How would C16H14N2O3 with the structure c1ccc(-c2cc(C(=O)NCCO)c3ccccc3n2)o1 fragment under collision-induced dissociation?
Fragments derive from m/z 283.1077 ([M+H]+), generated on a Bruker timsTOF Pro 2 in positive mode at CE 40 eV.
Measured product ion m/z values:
166.0666 13 C12H8N+
167.0741 67 C12H9N+
168.0812 49 C12H10N+
182.0973 9
194.0611 15 C13H8NO+
195.0692 100 C13H9NO+
210.0903 26
212.0716 21
237.1032 32 C15H13N2O+
239.0824 13 C14H11N2O2+
255.1143 8 C15H15N2O2+
283.1086 34 C16H15N2O3+
Ion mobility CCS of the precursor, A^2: 165.9
